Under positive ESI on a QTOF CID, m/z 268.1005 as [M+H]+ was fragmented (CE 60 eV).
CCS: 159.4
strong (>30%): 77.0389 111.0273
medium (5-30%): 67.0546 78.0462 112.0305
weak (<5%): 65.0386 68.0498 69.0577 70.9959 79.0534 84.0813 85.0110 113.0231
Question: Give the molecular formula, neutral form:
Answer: C13H17NO3S
Question: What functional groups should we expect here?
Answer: carboxylic acid, amide, thiophene
Question: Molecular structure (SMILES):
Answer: C(=O)(Cc1ccc(C)s1)NC(CC1CC1)C(=O)O
